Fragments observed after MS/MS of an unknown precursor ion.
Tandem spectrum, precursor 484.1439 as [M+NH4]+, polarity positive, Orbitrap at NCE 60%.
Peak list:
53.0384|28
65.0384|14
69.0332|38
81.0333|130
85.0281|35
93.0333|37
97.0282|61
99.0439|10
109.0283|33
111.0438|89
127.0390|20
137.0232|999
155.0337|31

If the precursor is [M+NH4]+, then M = 484.1439 - 18.0338 = 466.1101 Da.
Even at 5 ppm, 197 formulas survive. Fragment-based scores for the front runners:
C26H24ClO4P 0.0 ppm, 100%
C18H14N10O6 +0.6 ppm, 100%
C21H22O12 -2.3 ppm, 100%
Tied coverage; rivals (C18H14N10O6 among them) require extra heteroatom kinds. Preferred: C21H22O12, -2.3 ppm, RDBE 11.
The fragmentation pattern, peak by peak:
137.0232 C7H5O3+, loss of C14H21NO9
111.0438 C6H7O2+, loss of C15H19NO10
97.0282 C5H5O2+, loss of C16H21NO10
81.0333 C5H5O+, loss of C16H21NO11
69.0332 C4H5O+, loss of C17H21NO11
Fragmentation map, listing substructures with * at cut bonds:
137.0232 *C(=O)c1ccc(O)c(O)c1
111.0438 *c1ccc(O)c(O)c1
Chemical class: Phenylpropanoids and polyketides > Tannins > Hydrolyzable tannins
Conclusion: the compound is O(c1ccc(C(=O)O)cc1OC)C1OC(COC(=O)c2ccc(O)c(O)c2)C(O)C(O)C1O, formula C21H22O12.
